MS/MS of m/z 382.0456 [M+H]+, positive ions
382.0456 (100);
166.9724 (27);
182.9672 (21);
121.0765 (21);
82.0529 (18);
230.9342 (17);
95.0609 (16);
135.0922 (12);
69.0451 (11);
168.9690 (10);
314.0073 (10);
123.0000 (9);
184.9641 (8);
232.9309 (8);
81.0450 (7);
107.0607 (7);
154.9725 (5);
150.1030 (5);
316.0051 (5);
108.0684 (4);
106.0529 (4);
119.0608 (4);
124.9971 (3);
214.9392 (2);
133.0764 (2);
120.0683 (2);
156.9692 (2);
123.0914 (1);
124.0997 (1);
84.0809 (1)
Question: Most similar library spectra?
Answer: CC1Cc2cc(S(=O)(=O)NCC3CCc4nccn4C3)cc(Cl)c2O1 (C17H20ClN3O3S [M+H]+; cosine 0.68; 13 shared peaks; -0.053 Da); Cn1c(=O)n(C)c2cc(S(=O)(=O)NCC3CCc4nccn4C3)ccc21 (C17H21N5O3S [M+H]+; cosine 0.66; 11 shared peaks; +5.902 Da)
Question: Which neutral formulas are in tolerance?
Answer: C16H16ClN3O2S2 (+2.8 ppm), C12H22Cl2FNO3S2 (-5.0 ppm), C17H8F5N3S (+6.3 ppm); 175 CHNOPSFCl formulas within 10 ppm
Question: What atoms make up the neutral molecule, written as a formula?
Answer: C16H16ClN3O2S2
Question: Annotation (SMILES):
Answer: O=S(=O)(c1csc2ccc(Cl)cc12)N1CCCCC1c1ncc[nH]1
Question: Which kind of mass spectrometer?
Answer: Bruker timsTOF Pro 2
Question: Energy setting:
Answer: stepped 20/40/60 eV
Question: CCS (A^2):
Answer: 182.8
